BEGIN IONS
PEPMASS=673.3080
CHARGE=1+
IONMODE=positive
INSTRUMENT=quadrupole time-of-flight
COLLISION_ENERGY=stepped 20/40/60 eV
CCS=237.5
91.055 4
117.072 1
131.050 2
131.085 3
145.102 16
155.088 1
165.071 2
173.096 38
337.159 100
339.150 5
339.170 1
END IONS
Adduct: [2M+H]+
Formula: C17H24N2O3S
Precursor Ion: C34H49N4O6S2+
Smiles: CS(=O)(=O)NC1CCN(C(=O)C2(CCc3ccccc3)CC2)C1
